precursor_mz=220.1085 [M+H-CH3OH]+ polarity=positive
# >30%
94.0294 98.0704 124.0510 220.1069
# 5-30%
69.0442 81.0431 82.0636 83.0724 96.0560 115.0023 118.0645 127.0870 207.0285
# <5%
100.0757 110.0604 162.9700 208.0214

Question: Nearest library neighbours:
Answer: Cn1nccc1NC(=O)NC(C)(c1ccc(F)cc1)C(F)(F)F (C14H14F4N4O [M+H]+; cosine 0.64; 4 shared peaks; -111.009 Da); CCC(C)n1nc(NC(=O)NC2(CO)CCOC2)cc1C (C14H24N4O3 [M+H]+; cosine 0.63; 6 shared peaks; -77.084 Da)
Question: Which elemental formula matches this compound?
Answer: C12H17N3O3
Question: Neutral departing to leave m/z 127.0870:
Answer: C5H3NO
Question: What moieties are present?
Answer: amide; methoxy; pyrrolidine
Question: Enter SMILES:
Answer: COCC1(C(N)=O)CCCN1C(=O)c1cc[nH]c1
Question: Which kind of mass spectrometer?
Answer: Bruker timsTOF Pro 2
Question: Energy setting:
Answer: 20/40/60 eV combined
Question: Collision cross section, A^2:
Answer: 145.3
